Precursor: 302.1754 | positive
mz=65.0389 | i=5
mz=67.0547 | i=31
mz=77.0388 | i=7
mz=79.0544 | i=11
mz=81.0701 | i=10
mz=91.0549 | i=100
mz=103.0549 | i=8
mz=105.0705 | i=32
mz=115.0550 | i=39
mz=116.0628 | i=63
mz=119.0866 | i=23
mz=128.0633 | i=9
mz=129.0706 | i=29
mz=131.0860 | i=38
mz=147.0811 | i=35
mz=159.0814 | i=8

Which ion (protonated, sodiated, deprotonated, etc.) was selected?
[M+H]+
Chemical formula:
C18H23NO3
Annotate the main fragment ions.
147.0811 C10H11O+; 131.0860 C10H11+; 116.0628 C9H8+; 115.0550 C9H7+; 91.0549 C7H7+
What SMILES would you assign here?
N(CC(Cc1cccc(C)c1)C(=O)O)C(=O)CC1C=CCC1
Which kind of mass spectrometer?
Bruker timsTOF Pro 2
Collision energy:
60 eV
Collision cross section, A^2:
169.7
